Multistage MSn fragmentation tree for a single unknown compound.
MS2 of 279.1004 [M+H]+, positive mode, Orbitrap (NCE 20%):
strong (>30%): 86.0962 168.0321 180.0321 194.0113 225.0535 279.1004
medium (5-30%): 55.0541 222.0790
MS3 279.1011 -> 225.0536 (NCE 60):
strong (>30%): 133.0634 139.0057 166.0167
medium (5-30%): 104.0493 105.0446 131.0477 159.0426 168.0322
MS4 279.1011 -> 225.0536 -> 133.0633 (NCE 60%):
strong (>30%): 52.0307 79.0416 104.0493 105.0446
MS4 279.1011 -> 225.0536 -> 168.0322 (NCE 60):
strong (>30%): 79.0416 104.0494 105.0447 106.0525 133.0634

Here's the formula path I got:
C13H16ClN4O+ -(C4H6)-> C9H10ClN4O+ -(C2H3ClNO)-> C7H7N3+
C13H16ClN4O+ -(C4H6)-> C9H10ClN4O+ -(C2H3NO)-> C7H7ClN3+
Molecular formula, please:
C13H15ClN4O
Deduced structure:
CN(CC1CC1)C(=O)Nc1ccc(Cl)c2cn[nH]c12
